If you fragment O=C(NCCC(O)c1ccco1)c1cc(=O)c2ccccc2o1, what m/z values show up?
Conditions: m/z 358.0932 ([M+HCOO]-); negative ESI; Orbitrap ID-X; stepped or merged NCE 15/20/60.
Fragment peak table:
strong (>30%): 312.087 145.029
medium (5-30%): 109.029 41.998 166.050 44.014
weak (<5%): 44.998 101.039
